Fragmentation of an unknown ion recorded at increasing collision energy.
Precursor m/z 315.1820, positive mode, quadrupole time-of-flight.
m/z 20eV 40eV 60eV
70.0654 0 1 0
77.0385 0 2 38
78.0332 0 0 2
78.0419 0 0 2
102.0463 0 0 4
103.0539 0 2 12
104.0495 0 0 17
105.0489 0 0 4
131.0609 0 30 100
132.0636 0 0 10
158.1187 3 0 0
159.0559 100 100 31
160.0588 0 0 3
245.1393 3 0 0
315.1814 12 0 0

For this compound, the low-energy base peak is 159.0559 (C9H7N2O+) and the high-energy base peak is 131.0609 (C8H7N2+).
Question: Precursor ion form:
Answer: [M+H]+
Question: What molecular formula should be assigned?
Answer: C17H22N4O2
Question: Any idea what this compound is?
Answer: 4-methyl-N-[1-(2-methylpropanoyl)pyrrolidin-3-yl]-1H-indazole-5-carboxamide
Question: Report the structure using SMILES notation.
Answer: [nH]1ncc2c(C)c(C(=O)NC3CCN(C(=O)C(C)C)C3)ccc12
